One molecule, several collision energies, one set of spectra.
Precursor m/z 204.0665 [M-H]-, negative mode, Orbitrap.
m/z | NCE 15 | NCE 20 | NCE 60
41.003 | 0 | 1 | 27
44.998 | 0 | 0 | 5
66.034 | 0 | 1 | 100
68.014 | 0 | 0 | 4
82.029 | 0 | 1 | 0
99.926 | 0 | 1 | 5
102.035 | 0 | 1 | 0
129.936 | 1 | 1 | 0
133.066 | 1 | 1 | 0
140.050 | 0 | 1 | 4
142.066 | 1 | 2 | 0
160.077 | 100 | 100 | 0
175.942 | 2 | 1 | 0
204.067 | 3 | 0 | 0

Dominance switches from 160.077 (C10H10NO-) to 66.034 (C4H4N-) across the collision energy range.
Question: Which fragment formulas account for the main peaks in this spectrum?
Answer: 160.077 C10H10NO-, 66.034 C4H4N-, 41.003 C2HO-
Question: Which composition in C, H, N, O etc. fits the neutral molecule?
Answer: C11H11NO3
Question: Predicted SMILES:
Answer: O=C(O)CC1CC(c2ccccc2)=NO1
Question: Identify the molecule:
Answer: Zenuzolac
